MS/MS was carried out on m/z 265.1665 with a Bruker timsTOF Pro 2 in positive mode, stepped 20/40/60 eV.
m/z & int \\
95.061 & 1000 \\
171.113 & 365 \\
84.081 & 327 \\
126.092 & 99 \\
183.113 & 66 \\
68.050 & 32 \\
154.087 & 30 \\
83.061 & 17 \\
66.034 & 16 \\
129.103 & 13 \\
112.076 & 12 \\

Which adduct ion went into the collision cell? [M+H]+. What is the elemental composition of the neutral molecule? C13H20N4O2. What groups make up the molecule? amide, pyrrolidine, pyrazole. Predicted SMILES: CC(=O)N1CCC(C)(C(=O)NCc2c[nH]nc2C)C1.
